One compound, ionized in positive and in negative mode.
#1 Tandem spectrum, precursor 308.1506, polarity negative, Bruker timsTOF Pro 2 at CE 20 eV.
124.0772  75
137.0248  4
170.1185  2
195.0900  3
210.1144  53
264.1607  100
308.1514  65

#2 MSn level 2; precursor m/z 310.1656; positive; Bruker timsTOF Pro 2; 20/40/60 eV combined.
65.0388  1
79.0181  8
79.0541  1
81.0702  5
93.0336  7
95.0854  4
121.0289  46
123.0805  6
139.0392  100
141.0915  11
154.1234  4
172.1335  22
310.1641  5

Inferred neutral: 309.1579 from 308.1506 as [M-H]-, 309.1583 from 310.1656 as [M+H]+
Q: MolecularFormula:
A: C16H23NO5
Q: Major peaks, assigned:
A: from the [M-H]- precursor, 264.1607 C15H22NO3-, 210.1144 C11H16NO3-, 137.0248 C7H5O3-, 124.0772 C7H10NO-
Q: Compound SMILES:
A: Cc1oc(CN(C)C(=O)CCC2CCC(C)O2)cc1C(=O)O
Q: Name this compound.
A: 2-methyl-5-{[N-methyl-3-(5-methyloxolan-2-yl)propanamido]methyl}furan-3-carboxylic acid
